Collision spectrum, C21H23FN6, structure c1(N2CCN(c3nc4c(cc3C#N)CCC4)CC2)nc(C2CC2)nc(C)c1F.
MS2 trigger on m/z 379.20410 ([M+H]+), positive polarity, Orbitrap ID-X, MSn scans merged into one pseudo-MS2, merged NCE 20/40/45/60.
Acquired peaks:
{68.04936, 5}
{98.03994, 3}
{101.05086, 6}
{116.04945, 10}
{151.06655, 5}
{161.07092, 15}
{166.09011, 4}
{167.09785, 19}
{174.10263, 4}
{184.08690, 8}
{185.10731, 4}
{186.10249, 50}
{194.10863, 100}
{212.11817, 76}
{213.11348, 10}
{379.20367, 61}
